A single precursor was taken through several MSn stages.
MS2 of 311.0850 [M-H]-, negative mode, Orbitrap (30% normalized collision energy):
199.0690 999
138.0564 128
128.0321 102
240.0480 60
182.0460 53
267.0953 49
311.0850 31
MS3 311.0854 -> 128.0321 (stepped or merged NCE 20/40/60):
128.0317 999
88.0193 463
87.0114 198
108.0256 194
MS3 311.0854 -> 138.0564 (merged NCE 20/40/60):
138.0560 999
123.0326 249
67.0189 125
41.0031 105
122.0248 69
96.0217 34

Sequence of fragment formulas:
C14H13F2N2O4- -(C8H9NO4)-> C6H4F2N-
C14H13F2N2O4- -(C7H5F2NO2)-> C7H8NO2-
{"formula": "C14H14F2N2O4", "smiles": "O=C(CN(C)C(=O)C1CC1C(=O)O)Nc1cc(F)cc(F)c1"}
